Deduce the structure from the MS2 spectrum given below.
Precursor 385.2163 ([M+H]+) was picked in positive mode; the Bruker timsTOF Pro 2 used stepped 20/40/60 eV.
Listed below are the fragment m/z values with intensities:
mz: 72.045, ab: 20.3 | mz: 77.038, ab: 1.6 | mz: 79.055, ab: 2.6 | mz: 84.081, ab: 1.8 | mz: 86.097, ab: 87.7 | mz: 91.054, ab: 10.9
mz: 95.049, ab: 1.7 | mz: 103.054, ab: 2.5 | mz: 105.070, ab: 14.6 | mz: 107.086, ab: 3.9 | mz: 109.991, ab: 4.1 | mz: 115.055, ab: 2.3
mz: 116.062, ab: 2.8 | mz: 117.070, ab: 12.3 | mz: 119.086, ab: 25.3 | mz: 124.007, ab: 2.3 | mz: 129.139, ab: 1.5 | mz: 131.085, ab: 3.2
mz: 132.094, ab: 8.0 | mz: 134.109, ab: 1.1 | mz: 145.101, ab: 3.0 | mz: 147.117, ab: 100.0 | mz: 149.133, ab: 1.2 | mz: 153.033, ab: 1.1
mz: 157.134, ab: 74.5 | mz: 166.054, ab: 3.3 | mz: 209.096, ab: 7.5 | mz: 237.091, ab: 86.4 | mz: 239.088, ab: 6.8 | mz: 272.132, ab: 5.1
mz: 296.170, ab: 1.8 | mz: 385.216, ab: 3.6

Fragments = 157.134 C8H17N2O+, 147.117 C11H15+, 132.094 C10H12+, 86.097 C5H12N+, 72.045 C3H6NO+
Formula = C19H32N2O4S
Rdbe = 5
Smiles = Cc1c(C)c(C)c(S(=O)(=O)NC(CC(C)C)C(=O)NCCO)c(C)c1C
